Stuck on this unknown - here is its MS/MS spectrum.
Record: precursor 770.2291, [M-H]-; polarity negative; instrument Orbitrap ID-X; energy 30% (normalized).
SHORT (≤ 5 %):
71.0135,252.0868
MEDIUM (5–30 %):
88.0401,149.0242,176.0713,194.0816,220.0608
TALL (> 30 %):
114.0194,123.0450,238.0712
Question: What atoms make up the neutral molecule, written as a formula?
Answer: C37H41NO17
Question: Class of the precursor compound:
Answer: Tannins / Hydrolyzable tannins
Question: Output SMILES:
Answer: COc1cc(C)c(C(=O)Oc2cc(C)c(C(=O)Oc3cc(C)c(C(=O)NC(C)C(=O)O)c(O)c3)c(OC3OC(CO)C(O)C(O)C3OC(C)=O)c2)c(OC)c1
Question: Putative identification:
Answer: Amidepsine H
